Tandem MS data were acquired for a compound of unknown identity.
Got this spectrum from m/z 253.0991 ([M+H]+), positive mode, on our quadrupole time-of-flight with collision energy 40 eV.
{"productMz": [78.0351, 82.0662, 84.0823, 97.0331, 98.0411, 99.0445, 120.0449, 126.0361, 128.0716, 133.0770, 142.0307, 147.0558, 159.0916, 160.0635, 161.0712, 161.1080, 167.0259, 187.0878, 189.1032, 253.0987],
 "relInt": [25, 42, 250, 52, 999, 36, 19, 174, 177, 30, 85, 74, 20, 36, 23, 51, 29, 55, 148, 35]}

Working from [M+H]+: M = 253.0991 - 1.0073 = 252.0918 Da.
18 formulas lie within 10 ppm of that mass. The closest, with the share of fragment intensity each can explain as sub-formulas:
C9H14F2N2O4 -1.3 ppm, 93%
C12H13FN2O3 +3.2 ppm, 100%
C6H14FN6O2P +7.3 ppm, 100%
Rather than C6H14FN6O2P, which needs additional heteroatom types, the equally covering C12H13FN2O3 is selected (+3.2 ppm, RDBE 7).
The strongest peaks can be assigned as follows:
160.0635 C9H8N2O+, loss of C3H6FO2
147.0558 C8H7N2O+, loss of C4H7FO2
128.0716 C6H10NO2+, loss of C6H4FNO
126.0361 C6H5FNO+, loss of C6H9NO2
98.0411 C5H5FN+, loss of C7H9NO3
97.0331 C5H4FN+, loss of C7H10NO3
84.0823 C5H10N+, loss of C7H4FNO3; tetrahydropyridinium (piperidine type)
82.0662 C5H8N+, loss of C7H6FNO3
Answer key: 1-(3-fluoropyridine-4-carbonyl)piperidine-2-carboxylic acid (C12H13FN2O3); SMILES O=C(O)C1CCCCN1C(=O)c1ccncc1F
